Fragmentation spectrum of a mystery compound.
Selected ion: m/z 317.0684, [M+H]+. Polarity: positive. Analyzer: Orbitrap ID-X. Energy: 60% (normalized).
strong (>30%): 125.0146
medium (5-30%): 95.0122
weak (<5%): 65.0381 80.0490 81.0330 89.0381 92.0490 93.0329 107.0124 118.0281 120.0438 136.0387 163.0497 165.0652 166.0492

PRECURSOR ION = C16H14ClN2O3+
FORMULA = C16H13ClN2O3
GROUPS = amide, benzene ring, furan, aryl chloride
SMILES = O=C(Cc1ccccc1Cl)NCc1cc(-c2ccco2)on1
